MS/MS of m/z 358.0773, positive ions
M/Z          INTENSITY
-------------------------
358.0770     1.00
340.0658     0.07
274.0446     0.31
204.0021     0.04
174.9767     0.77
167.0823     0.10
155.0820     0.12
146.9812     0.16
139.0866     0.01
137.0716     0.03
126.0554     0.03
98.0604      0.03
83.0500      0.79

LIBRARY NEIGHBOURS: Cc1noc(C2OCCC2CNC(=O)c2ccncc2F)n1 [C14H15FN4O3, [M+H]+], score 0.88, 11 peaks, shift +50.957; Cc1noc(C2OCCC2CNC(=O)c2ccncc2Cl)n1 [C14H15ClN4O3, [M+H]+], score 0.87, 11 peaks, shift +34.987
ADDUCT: [M+H]+
FORMULA: C15H14ClF2N3O3
PRECURSOR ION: C15H15ClF2N3O3+
FRAGMENTS: 340.0658 C15H13ClF2N3O2+, 274.0446 C12H11ClF2NO2+, 204.0021 C8H5ClF2NO+, 174.9767 C7H2ClF2O+, 155.0820 C7H11N2O2+, 146.9812 C6H2ClF2+, 98.0604 C5H8NO+, 83.0500 C5H7O+
SMILES: Cc1noc(C2OCCC2CNC(=O)c2cc(F)c(Cl)cc2F)n1
INSTRUMENT: Bruker timsTOF Pro 2
COLLISION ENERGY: 20/40/60 eV combined
CCS: 176.0
